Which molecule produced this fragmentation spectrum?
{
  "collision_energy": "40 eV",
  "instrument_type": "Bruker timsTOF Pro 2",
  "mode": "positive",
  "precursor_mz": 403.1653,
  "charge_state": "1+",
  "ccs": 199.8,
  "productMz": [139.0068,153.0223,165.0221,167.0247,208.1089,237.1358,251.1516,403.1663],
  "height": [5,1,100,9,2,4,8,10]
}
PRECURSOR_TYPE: [M+H]+. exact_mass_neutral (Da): 402.1571. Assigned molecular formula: C19H23ClN6O2. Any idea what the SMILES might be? C1CC(c2n[nH]cc2NC(=O)COC)CN(Cc2cn3cc(Cl)ccc3n2)C1.
